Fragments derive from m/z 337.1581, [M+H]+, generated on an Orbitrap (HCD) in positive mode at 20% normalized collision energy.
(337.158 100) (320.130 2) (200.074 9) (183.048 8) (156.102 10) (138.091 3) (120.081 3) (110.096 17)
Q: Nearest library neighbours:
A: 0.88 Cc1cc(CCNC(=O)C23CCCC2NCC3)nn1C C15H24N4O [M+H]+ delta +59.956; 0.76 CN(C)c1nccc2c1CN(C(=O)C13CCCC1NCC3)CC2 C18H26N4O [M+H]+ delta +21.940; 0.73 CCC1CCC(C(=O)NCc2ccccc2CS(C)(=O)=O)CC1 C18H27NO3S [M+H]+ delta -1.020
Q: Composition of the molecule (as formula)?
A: C17H24N2O3S
Q: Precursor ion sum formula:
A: C17H25N2O3S+
Q: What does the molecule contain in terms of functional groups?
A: amide, sulfone, secondary amine, benzene ring, pyrrolidine
Q: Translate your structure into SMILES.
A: CS(=O)(=O)c1ccccc1CCNC(=O)C12CCCC1NCC2
